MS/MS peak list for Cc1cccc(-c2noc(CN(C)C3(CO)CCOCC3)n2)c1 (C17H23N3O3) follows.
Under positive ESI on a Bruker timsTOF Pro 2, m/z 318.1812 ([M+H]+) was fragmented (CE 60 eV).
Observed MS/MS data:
+++ (over 30%): m/z 91.0550,133.0765
++ (5 to 30%): m/z 77.0393,79.0547,86.0604,97.0655,114.0912,118.0533,118.0660,145.0761
+ (up to 5%): m/z 106.0655,158.1188,161.0740
